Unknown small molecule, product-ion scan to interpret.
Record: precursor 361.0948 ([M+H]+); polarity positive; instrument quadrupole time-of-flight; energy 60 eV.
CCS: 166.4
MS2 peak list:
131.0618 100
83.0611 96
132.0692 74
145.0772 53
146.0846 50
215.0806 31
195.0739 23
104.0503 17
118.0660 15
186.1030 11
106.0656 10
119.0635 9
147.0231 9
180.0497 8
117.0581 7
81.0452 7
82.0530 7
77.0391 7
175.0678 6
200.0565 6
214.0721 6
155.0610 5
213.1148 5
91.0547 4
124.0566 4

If [M+H]+ is correct, the neutral compound is 361.0948 - 1.0073 = 360.0875 Da.
At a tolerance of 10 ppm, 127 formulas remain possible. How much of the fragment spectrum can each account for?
C17H17FN4S2 -1.0 ppm, 100%
C16H13FN4O5 +1.5 ppm, 100%
C14H15F3N4O2S +2.1 ppm, 98%
C14H15F3N4O2S or C17H17FN4S2? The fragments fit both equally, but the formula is C14H15F3N4O2S (+2.1 ppm, RDBE 8).
The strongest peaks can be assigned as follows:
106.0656 C7H8N+, loss of C7H8F3N3O2S
83.0611 C4H7N2+, loss of C10H9F3N2O2S
82.0530 C4H6N2+, loss of C10H10F3N2O2S
81.0452 C4H5N2+, loss of C10H11F3N2O2S
77.0391 C6H5+, loss of C8H11F3N4O2S; phenyl
Substructure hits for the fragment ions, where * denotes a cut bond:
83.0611 *c1cn(C)cn1
82.0530 *c1cn(C)cn1
81.0452 *c1cn(C)cn1
77.0391 *c1ccccc1*
Thus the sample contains 1-[(1-methyl-1H-imidazol-4-yl)sulfonyl]-4-(2,2,2-trifluoroethyl)-1,2,3,4-tetrahydroquinoxaline (C14H15F3N4O2S), drawn as Cn1cnc(S(=O)(=O)N2CCN(CC(F)(F)F)c3ccccc32)c1.
